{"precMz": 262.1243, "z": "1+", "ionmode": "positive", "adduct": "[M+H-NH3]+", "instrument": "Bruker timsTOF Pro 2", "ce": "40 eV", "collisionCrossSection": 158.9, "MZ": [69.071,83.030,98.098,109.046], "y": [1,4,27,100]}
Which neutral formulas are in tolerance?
C16H23O2P (0.0 ppm), C8H19FN8S (-0.6 ppm), C17H23ClO (-0.6 ppm), C15H19FN2O2 (+1.9 ppm), C15H22N2OS (-6.2 ppm); 13 CHNOPSFCl formulas within 10 ppm
Which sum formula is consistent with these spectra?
C15H19FN2O2
Formula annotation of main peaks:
109.046 C7H6F+; 98.098 C6H12N+
If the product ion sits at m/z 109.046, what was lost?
C8H11NO2
Do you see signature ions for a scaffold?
109.046 = fluorobenzyl
Q: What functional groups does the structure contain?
amide, benzene ring, aryl fluoride
Give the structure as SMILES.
NC(=O)CN(C(=O)Cc1ccc(F)cc1)C1CCCC1
